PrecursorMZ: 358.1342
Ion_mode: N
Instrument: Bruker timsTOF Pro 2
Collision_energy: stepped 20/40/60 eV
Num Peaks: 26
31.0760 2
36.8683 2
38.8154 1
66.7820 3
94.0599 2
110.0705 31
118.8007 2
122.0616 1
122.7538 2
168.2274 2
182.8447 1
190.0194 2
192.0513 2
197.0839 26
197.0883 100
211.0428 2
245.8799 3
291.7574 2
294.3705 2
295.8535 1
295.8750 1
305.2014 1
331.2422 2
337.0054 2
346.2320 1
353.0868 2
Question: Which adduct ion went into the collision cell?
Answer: [M-H]-
Question: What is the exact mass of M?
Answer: 359.1416
Question: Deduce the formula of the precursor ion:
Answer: C17H20N5O2S-
Question: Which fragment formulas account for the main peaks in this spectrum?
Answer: 197.0883 C8H13N4S-; 110.0705 C5H8N3-
Question: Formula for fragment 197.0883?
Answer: C8H13N4S-
Question: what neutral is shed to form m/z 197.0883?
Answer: C9H7NO2
Question: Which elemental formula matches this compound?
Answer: C17H21N5O2S
Question: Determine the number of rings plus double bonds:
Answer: 10
Question: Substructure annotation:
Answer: urea, benzene ring, piperazine
Question: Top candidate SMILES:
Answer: s1nc(CC)nc1N1CCN(C(=O)NC2COc3ccccc32)CC1
Question: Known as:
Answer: N-(2,3-dihydro-1-benzofuran-3-yl)-4-(3-ethyl-1,2,4-thiadiazol-5-yl)piperazine-1-carboxamide
